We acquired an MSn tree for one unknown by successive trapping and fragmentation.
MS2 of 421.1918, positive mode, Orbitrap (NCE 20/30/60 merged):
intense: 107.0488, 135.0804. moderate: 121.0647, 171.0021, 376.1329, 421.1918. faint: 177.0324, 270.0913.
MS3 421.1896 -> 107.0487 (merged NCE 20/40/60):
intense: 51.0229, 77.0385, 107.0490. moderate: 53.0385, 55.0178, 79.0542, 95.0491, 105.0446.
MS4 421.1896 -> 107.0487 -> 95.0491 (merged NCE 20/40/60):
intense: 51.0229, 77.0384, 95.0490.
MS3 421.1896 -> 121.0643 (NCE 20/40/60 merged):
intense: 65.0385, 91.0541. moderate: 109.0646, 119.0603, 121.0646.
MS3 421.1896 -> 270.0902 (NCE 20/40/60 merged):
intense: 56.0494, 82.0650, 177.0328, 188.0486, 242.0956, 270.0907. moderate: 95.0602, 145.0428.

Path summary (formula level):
C20H29N4O4S+ -(C13H22N4O3S)-> C7H7O+ -(C)-> C6H7O+
C20H29N4O4S+ -(C12H20N4O3S)-> C8H9O+
C20H29N4O4S+ -(C9H13NO)-> C11H16N3O3S+
{"adduct": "[M+H]+", "formula": "C20H28N4O4S", "name": "N-[(4-ETHOXYPHENYL)METHYL]-1-[(1-ETHYL-1H-IMIDAZOL-4-YL)SULFONYL]PIPERIDINE-4-CARBOXAMIDE", "smiles": "CCOc1ccc(CNC(=O)C2CCN(S(=O)(=O)c3cn(CC)cn3)CC2)cc1"}
